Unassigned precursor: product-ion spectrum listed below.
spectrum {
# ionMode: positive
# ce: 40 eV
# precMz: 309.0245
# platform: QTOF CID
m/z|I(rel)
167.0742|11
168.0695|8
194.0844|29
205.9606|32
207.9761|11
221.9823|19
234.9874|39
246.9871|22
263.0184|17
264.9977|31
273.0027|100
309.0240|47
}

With [M+H]+ as the ion type, we get M = 309.0245 - 1.0073 = 308.0172.
Allowing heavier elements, C13H13BrN2O2 fits at +3.8 ppm (RDBE 8).
Fragment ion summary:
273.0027 C13H10BrN2+, loss of two waters (H4O2)
264.9977 C11H10BrN2O+, loss of C2H4O
263.0184 C12H12BrN2+, loss of CH2O2
246.9871 C11H8BrN2+, loss of C2H6O2
234.9874 C10H8BrN2+, loss of C3H6O2
207.9761 C9H7BrN+, loss of C4H7NO2
205.9606 C9H5BrN+, loss of C4H9NO2
194.0844 C13H10N2+, loss of BrH4O2
168.0695 C11H8N2+, loss of C2H6BrO2
Substructures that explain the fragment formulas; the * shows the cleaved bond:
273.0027 *C1CN(c2ccc3cc(Br)ccc3n2)CC1*
246.9871 *CN(C*)c1ccc2cc(Br)ccc2n1
207.9761 *c1ccc2cc(Br)ccc2n1
205.9606 *c1ccc2cc(Br)ccc2n1
Our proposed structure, C1(O)CN(c2ccc3cc(Br)ccc3n2)CC1O, matches the formula C13H13BrN2O2.
